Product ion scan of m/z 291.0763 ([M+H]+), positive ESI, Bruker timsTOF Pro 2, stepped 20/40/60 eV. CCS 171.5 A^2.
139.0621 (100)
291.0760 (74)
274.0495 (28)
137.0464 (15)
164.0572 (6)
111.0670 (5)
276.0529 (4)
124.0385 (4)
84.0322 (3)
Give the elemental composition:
C12H11ClN6O
Note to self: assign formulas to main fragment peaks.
274.0495 C12H9ClN5O+; 164.0572 C6H6N5O+; 111.0670 C4H7N4+
Enter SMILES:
CNc1n[nH]c(N)c1-c1nc(-c2cccc(Cl)c2)no1
